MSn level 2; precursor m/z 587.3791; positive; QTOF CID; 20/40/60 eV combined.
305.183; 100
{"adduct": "[2M+Na]+", "neutral_mass": "282.1943", "formula": "C15H26N2O3", "fragments": "305.183 C15H26N2NaO3+"}
